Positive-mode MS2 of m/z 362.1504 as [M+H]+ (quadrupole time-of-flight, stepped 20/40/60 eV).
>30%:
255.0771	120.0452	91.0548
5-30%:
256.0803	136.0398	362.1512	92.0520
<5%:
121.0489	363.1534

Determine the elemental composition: C21H19N3O3. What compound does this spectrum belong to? N-[4-(benzylcarbamoyl)phenyl]-4-methyl-6-oxo-1,6-dihydropyridine-3-carboxamide. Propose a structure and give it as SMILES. Cc1cc(=O)[nH]cc1C(=O)Nc1ccc(C(=O)NCc2ccccc2)cc1.
